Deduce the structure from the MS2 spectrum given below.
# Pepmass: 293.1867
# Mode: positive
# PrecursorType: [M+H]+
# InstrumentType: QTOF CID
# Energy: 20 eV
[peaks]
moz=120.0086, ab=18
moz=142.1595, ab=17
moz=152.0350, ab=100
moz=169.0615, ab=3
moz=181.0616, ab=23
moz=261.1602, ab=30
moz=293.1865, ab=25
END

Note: [M+H]+ assumed; M = 293.1867 - 1.0073 = 292.1794 Da.
Mass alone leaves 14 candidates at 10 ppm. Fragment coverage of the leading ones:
C9H24N8OS +0.2 ppm, 91%
C16H24N2O3 +2.5 ppm, 100%
C14H26F2N2S +3.2 ppm, 75%
Looks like C16H24N2O3 is the answer: fragments fit, +2.5 ppm, RDBE 6.
Key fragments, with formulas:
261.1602 C15H21N2O2+, loss of methanol (CH4O)
181.0616 C8H9N2O3+, loss of C8H16
152.0350 C7H6NO3+, loss of C9H19N
142.1595 C9H20N+, loss of C7H5NO3
120.0086 C6H2NO2+, loss of C10H23NO
Assign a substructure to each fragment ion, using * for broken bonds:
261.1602 *C(=O)c1cc(C(=O)N2CC(C(C)C)C2C(C)C)c[nH]1
181.0616 *CN(*)C(=O)c1c[nH]c(C(=O)OC)c1
152.0350 *C(=O)c1c[nH]c(C(=O)OC)c1
142.1595 *N1CC(C(C)C)C1C(C)C
This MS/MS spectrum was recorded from COC(=O)c1cc(C(=O)N2CC(C(C)C)C2C(C)C)c[nH]1, which has the formula C16H24N2O3.
